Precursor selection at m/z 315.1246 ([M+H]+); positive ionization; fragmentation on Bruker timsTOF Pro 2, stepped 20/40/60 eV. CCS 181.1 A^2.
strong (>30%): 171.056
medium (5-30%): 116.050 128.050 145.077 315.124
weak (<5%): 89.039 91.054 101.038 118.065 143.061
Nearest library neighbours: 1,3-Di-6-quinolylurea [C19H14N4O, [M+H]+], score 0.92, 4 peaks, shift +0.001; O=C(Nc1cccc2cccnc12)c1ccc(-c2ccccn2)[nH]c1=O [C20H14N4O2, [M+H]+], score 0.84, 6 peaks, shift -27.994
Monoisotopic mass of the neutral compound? 314.1168
Candidate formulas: C12H20F2O7 (-1.2 ppm), C19H14N4O (+1.8 ppm), C8H17ClF2N8O (-2.8 ppm), C17H19N2O2P (-3.5 ppm), C14H20FN2O3P (-7.1 ppm); 47 CHNOPSFCl formulas within 10 ppm
Formula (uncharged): C19H14N4O
Fragmentation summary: 171.056 C10H7N2O+; 145.077 C9H9N2+; 128.050 C9H6N+
Which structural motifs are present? urea, benzene ring, pyridine
What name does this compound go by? 1,3-bis(quinolin-3-yl)urea
Best-matching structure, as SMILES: O=C(Nc1cnc2ccccc2c1)Nc1cnc2ccccc2c1
